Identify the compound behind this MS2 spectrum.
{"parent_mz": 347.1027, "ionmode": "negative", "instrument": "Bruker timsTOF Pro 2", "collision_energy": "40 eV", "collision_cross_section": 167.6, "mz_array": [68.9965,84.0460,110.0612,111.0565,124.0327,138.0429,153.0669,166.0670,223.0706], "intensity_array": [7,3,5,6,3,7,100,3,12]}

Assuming [M-H]-, what neutral mass results? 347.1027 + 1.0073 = 348.1100 Da.
Exam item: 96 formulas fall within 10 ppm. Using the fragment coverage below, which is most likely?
C14H17N6O3P 0.0 ppm, 100%
C15H17ClN6O2 -0.5 ppm, 100%
C15H16F4N2O3 +0.8 ppm, 100%
C13H13FN8O3 +1.5 ppm, 100%
C20H16N2O4 -3.0 ppm, 100%
No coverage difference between C15H16F4N2O3 and C20H16N2O4 was observed; formula = C15H16F4N2O3 (+0.8 ppm, RDBE 7).
Can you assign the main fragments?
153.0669 C7H9N2O2-, loss of C8H6F4O
138.0429 C6H6N2O2-, loss of C9H9F4O
111.0565 C5H7N2O-, loss of C10H8F4O2
110.0612 C6H8NO-, loss of C9H7F4NO2
68.9965 CF3-, loss of C14H15FN2O3
Answer: 2,2,2-trifluoro-N-[1-(6-fluoro-2,3,4,5-tetrahydro-1,4-benzoxazepin-4-yl)-2-methyl-1-oxopropan-2-yl]acetamide; C15H16F4N2O3; CC(C)(NC(=O)C(F)(F)F)C(=O)N1CCOc2cccc(F)c2C1
